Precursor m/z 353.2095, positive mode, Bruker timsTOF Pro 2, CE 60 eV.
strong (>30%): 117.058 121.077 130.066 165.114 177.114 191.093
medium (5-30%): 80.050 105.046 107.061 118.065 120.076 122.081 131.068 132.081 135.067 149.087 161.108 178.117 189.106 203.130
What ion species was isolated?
[M+H]+
What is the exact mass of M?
352.2012
Can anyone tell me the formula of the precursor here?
C19H25N6O+
Annotated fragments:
191.093 C9H11N4O+; 177.114 C9H13N4+; 165.114 C8H13N4+; 130.066 C9H8N+; 121.077 C7H9N2+
Determine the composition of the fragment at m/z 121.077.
C7H9N2+
Which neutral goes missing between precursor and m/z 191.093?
C10H14N2
Which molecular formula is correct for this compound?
C19H24N6O
Equivalents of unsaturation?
11
Q: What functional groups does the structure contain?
lactam; aniline nitrogen; pyridine; pyrrolidine; pyrimidine
Molecular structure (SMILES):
CN1C(=O)CC(CNc2cc(N3CCCC3)ncn2)C1c1ccncc1
Annotated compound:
(4S,5R)-1-methyl-5-(pyridin-4-yl)-4-({[6-(pyrrolidin-1-yl)pyrimidin-4-yl]amino}methyl)pyrrolidin-2-one
